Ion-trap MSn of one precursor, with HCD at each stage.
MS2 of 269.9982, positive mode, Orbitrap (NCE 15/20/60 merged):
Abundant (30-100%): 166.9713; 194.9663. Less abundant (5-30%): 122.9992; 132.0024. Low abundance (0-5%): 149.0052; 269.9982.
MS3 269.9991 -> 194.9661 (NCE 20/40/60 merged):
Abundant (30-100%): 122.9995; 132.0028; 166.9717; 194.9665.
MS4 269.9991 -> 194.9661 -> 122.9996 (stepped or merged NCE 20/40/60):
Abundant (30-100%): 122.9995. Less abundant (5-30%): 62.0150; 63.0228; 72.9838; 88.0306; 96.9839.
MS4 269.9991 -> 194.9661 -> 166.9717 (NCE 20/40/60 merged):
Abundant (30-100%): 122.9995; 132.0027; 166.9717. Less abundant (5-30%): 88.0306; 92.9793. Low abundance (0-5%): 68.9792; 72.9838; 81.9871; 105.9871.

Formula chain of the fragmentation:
C11H9ClNO3S+ -(C2H5NO2)-> C9H4ClOS+ -(CO)-> C8H4ClS+
How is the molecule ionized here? [M+H]+. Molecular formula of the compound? C11H8ClNO3S. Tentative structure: O=C(O)CNC(=O)c1sc2ccccc2c1Cl.
